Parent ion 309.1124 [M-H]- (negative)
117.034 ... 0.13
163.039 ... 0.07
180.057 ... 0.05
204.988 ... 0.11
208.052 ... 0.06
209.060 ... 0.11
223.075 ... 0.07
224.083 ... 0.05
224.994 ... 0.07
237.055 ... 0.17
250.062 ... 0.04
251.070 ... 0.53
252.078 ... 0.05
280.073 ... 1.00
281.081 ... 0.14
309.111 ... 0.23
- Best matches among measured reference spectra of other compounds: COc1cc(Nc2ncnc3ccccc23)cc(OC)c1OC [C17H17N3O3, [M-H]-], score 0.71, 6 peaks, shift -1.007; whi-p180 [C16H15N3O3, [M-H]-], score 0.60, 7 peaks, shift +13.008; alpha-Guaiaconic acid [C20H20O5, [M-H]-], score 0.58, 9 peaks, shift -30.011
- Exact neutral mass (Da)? 310.1205
- Formula: C19H18O4
- Which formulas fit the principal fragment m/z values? 281.081 C17H13O4-, 280.073 C17H12O4-, 251.070 C16H11O3-, 237.055 C15H9O3-, 223.075 C15H11O2-
- Identify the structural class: Cycloheptafurans
- In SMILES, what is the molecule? CCOc1cc(-c2ccc(O)cc2)cc(=O)c2c(C)oc(C)c12
- Identify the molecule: 8-ethoxy-6-(4-hydroxyphenyl)-1,3-dimethyl-4H-cyclohepta[c]furan-4-one
- Which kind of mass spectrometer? Orbitrap ID-X, MSn scans merged into one pseudo-MS2
- Collision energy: NCE 20/30/40/60 merged
